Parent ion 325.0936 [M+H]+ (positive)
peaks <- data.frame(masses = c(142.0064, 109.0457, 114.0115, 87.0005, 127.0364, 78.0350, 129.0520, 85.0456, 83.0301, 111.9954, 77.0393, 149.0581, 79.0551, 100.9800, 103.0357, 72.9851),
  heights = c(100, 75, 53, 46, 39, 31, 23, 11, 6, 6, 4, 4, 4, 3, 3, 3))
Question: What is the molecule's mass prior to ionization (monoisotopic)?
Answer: 324.0852
Question: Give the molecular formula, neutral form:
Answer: C13H16ClF3N2O2
Question: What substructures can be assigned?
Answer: amide, alcohol, piperidine, trifluoromethyl, aryl chloride
Question: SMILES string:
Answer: Cn1cc(Cl)cc1C(=O)N1CCCCC1C(O)C(F)(F)F
Question: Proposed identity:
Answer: 1-[1-(4-chloro-1-methyl-1H-pyrrole-2-carbonyl)piperidin-2-yl]-2,2,2-trifluoroethan-1-ol
Question: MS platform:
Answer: Bruker timsTOF Pro 2
Question: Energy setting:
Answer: 60 eV
